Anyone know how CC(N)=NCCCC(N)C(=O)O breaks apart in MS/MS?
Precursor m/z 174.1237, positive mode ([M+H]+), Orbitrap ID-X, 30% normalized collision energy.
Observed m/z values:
59.060	228	C2H7N2+
70.065	999	C4H8N+
72.081	27	C4H10N+
116.070	219	C5H10NO2+
129.102	53	C6H13N2O+
174.124	31	C7H16N3O2+
